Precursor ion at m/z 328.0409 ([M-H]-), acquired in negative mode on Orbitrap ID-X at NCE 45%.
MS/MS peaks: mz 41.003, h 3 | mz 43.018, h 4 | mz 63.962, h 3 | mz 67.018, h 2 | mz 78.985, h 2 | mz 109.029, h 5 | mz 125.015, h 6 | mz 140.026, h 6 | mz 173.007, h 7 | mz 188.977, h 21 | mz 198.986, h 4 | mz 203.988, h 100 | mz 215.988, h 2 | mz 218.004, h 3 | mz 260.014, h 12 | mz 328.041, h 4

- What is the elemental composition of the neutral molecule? C14H16ClNO4S
- Substructure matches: alcohol; sulfonamide; benzene ring; furan; aryl chloride
- Annotation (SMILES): Cc1c(Cl)cccc1S(=O)(=O)NCCC(O)c1ccco1
